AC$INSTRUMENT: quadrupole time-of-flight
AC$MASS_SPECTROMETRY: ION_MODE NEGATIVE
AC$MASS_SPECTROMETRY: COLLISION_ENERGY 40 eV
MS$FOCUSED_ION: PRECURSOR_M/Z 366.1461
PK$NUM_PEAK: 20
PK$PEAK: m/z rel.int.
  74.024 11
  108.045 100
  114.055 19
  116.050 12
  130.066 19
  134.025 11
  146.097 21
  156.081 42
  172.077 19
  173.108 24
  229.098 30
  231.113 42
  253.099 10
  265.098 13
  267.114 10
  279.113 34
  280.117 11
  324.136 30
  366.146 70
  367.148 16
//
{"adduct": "[M-H]-", "formula": "C20H21N3O4", "smiles": "Cc1ccc(C(=O)N2CC(CC3COCC(=O)N3)c3ccccc32)c(=O)[nH]1"}
